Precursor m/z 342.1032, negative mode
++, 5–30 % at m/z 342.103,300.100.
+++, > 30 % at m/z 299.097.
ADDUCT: [M-H]-
CANDIDATE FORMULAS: C16H17N5O2S (+0.5 ppm), C13H15F6N3O (-4.2 ppm), C9H19F5N3O3P (+6.0 ppm), C8H22ClN9S2 (-6.8 ppm); 67 CHNOPSFCl formulas within 10 ppm
FORMULA: C16H17N5O2S
GROUPS: amide, benzene ring, thiazole
SMILES: Cc1nc(-c2ccc(C(=O)NCCCn3cn[nH]c3=O)cc2)cs1
INSTRUMENT: Bruker timsTOF Pro 2
COLLISION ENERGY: 20 eV
CCS: 192.2
